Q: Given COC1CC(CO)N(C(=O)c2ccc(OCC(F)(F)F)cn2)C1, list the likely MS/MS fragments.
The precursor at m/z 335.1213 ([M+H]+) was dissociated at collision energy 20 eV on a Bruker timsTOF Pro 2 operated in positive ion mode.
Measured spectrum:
114.0923/100 317.1121/39 335.1223/38
82.0664/12 204.0273/9 303.0964/5
277.0817/5
Collision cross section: 173.6
